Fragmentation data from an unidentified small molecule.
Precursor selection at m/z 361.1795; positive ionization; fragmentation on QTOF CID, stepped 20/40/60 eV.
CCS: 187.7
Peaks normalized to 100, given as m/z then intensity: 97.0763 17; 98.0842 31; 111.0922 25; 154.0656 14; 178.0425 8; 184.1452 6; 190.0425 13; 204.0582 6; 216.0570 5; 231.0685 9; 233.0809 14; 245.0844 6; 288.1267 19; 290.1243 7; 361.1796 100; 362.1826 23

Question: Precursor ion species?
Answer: [M+H]+
Question: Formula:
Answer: C19H25ClN4O
Question: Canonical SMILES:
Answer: Cc1c(Cl)c(CN2CCN(CC(=O)N(C)C)CC2)nc2ccccc12
